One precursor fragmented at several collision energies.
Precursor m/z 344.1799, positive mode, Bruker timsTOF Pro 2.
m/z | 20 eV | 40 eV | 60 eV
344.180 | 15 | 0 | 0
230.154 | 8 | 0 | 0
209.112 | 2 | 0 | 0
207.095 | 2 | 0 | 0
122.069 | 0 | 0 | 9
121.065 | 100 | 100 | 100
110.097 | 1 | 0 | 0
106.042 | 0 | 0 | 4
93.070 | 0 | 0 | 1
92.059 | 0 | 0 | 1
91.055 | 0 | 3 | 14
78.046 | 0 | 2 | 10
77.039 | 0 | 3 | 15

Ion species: [M+H]+
List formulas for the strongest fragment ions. 121.065 C8H9O+; 91.055 C7H7+; 78.046 C6H6+; 77.039 C6H5+
Identify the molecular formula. C19H25N3OS
Assigned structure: COc1ccc(CN(Cc2nccs2)C2CC23CCNCC3)cc1
Give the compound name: N-[(4-methoxyphenyl)methyl]-N-[(1,3-thiazol-2-yl)methyl]-6-azaspiro[2.5]octan-1-amine
